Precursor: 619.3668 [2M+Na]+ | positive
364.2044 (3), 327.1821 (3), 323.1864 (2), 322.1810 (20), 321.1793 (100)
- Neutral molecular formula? C15H26N2O4
- For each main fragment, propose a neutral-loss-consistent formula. 321.1793 C15H26N2NaO4+
- MS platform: Bruker timsTOF Pro 2
- Which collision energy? 20 eV
- CCS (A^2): 242.9
